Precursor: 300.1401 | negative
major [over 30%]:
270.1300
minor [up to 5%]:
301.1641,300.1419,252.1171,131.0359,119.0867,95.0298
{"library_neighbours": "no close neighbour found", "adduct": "[M-H]-", "neutral_mass": "301.1478", "candidate_formulas": "C18H20FNO2 (-1.4 ppm), C10H22ClF2N5O (-2.4 ppm), C16H19F4N (+6.7 ppm), C8H21F2N7OS (-7.5 ppm), C10H21F2N3O5 (+8.1 ppm); 28 CHNOPSFCl formulas within 10 ppm", "formula": "C18H20FNO2", "fragments": "270.1300 C17H17FNO-", "neutral_losses": "CH2O (formaldehyde) to 270.1300", "smiles": "CCC(CO)C(=O)NC(c1ccccc1)c1ccc(F)cc1", "instrument": "Bruker timsTOF Pro 2", "collision_energy": "20/40/60 eV combined", "ccs": "194.4"}
